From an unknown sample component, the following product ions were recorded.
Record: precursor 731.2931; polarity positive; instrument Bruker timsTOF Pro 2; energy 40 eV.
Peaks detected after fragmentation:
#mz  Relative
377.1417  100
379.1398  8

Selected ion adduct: [2M+Na]+
What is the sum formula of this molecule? C19H22N4OS
Give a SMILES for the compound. CN(C(=O)c1cc(C2CC2)n(C(C)(C)C)n1)c1nc2ccccc2s1
Title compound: N-(1,3-benzothiazol-2-yl)-1-tert-butyl-5-cyclopropyl-N-methyl-1H-pyrazole-3-carboxamide
